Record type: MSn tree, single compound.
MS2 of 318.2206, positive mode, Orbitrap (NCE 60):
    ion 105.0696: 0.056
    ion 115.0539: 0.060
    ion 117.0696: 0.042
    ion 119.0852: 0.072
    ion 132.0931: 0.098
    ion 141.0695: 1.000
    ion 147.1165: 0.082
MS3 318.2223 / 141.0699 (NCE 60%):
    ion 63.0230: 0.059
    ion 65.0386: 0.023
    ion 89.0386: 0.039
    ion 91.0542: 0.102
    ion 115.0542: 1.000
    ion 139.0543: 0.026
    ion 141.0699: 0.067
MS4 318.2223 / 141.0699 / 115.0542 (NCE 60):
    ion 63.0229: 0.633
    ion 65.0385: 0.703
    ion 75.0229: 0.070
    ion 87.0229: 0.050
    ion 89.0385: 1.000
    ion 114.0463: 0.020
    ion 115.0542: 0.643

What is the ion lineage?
C23H28N+, minus C12H19N gives C11H9+, minus C2H2 gives C9H7+
Fragmented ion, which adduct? [M+H]+. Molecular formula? C23H27N. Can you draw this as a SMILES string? CN(Cc1ccc(C(C)(C)C)cc1)Cc1cccc2ccccc12. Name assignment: butenafine.
